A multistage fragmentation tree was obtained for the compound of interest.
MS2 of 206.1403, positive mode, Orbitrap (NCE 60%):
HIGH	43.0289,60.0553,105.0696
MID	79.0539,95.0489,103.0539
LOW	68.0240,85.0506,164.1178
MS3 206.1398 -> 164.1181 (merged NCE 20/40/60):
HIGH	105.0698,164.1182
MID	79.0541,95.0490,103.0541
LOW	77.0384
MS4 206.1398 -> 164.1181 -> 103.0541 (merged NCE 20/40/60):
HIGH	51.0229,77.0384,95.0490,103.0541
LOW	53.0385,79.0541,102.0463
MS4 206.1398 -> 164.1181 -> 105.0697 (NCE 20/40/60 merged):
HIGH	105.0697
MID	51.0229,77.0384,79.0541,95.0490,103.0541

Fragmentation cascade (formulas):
C10H16N5+ -(CH2N2)-> C9H14N3+ -(CH7N3)-> C8H7+
C10H16N5+ -(CH2N2)-> C9H14N3+ -(CH5N3)-> C8H9+
Question: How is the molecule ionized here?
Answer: [M+H]+
Question: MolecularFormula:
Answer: C10H15N5
Question: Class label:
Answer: Guanidines
Question: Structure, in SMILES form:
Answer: N(=C(N)N)C(N)=NCCc1ccccc1
Question: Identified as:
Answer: Phenformin
